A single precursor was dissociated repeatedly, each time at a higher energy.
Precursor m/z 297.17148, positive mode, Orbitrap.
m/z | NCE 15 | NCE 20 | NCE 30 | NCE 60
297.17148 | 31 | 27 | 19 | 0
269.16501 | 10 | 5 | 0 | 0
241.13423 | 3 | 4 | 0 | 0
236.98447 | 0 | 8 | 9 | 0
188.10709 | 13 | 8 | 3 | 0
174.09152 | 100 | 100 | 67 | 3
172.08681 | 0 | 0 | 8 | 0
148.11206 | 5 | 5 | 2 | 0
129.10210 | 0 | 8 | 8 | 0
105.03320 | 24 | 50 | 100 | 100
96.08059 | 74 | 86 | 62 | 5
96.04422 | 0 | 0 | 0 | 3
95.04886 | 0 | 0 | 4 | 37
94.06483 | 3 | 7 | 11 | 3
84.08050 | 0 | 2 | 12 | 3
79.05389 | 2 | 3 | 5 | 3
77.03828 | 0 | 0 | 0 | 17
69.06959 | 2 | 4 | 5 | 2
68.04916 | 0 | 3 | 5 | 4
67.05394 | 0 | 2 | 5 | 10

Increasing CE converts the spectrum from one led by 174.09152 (C11H12NO+) to one led by 105.03320 (C7H5O+).
adduct: [M+H]+
fragments: 188.10709 C12H14NO+; 174.09152 C11H12NO+; 105.03320 C7H5O+; 96.08059 C6H10N+; 95.04886 C6H7O+; 94.06483 C6H8N+; 84.08050 C5H10N+; 77.03828 C6H5+
formula: C17H20N4O
smiles: O=C(c1ccccc1)N1CCC(Cn2cc(C3CC3)nn2)C1
